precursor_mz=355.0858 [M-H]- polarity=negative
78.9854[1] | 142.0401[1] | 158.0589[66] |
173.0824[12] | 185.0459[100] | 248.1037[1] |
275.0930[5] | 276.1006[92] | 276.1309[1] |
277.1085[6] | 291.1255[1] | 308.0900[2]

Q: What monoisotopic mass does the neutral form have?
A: 356.0943
Q: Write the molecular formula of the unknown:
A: C17H16N4O3S
Q: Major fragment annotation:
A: 277.1085 C16H13N4O-; 276.1006 C16H12N4O-; 185.0459 C9H5N4O-
Q: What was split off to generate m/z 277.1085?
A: CH2O2S
Q: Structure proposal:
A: CS(=O)(=O)Cc1ccc(C(=O)Nc2cccc(-c3ncn[nH]3)c2)cc1
Q: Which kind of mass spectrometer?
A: Orbitrap ID-X
Q: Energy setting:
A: NCE 45
